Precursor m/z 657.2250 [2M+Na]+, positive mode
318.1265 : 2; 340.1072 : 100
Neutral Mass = 317.1176
Formula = C16H16FN3O3
Instrument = Bruker timsTOF Pro 2
Collision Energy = 20 eV
Ccs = 252.9
